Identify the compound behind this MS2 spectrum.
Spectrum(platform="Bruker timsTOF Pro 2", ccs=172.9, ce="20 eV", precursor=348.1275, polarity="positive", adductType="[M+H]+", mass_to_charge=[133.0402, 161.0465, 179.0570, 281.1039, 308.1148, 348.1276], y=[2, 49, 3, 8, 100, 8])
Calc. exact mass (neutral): 347.1194. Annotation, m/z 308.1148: C16H14N5O2+. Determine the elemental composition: C16H15F2N5O2. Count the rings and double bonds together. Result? 11. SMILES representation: Cn1nnc2c(C(=O)NCCc3ccccc3OC(F)F)ccnc21.
